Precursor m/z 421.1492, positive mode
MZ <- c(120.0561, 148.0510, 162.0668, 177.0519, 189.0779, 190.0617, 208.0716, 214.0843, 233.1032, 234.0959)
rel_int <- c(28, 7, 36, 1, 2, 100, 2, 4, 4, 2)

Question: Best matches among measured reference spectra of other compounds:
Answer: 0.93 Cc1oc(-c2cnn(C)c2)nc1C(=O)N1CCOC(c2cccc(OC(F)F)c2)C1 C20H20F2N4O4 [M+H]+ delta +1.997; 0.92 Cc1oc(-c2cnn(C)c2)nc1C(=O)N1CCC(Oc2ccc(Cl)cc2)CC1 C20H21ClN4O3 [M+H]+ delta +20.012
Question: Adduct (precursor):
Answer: [M+H]+
Question: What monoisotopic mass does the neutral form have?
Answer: 420.1409
Question: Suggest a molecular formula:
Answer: C20H19F3N4O3
Question: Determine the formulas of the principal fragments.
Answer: 233.1032 C11H13N4O2+, 214.0843 C11H11F3N+, 148.0510 C7H6N3O+, 120.0561 C6H6N3+
Question: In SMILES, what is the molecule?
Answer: Cc1oc(-c2cnn(C)c2)nc1C(=O)N1CCOC(c2ccc(C(F)(F)F)cc2)C1
Question: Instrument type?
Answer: Bruker timsTOF Pro 2
Question: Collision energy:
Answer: 40 eV
Question: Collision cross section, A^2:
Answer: 198.1
